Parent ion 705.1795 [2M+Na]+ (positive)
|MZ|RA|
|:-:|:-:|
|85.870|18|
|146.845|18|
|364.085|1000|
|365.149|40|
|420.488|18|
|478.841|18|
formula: C16H15N5O2S
instrument: Bruker timsTOF Pro 2
collision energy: 40 eV
ccs: 258.3
